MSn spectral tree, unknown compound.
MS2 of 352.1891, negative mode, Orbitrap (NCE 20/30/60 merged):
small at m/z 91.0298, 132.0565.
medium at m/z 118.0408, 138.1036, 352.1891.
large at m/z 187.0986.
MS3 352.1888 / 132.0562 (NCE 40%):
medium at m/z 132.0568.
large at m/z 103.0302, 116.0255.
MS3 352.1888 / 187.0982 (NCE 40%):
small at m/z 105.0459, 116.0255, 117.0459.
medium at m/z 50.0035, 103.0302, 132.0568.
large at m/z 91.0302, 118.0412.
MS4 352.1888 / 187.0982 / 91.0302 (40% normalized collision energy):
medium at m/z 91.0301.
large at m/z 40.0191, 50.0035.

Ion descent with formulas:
C18H22N7O-, minus C11H16N4O gives C7H6N3-
C18H22N7O-, minus C8H11N3O gives C10H11N4-, minus C5H8N2 gives C5H3N2-
adduct	[M-H]-
formula	C18H23N7O
smiles	CCCc1cc(NC(=O)N2CCN(c3ccc(C#N)cn3)CC2)n(C)n1
